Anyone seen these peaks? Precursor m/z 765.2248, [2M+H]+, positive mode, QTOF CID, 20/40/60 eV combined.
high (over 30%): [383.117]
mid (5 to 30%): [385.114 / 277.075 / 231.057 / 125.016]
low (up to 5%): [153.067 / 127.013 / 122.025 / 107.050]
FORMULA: C21H19ClN2O3
SMILES: CN(Cc1ccc(O)cc1)C(=O)c1ccc(=O)n(Cc2ccccc2Cl)c1
NAME: 1-[(2-chlorophenyl)methyl]-N-[(4-hydroxyphenyl)methyl]-N-methyl-6-oxo-1,6-dihydropyridine-3-carboxamide
